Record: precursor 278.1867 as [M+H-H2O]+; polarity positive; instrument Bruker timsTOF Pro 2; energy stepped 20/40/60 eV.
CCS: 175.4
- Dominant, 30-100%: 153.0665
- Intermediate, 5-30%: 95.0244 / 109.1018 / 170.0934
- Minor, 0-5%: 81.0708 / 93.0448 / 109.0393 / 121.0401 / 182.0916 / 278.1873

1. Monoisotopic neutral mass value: 295.1896
2. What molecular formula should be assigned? C15H25N3O3
3. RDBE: 5
4. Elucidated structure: n1c(C(=O)NCC2(O)CCCCCC2)ccn1CCOC
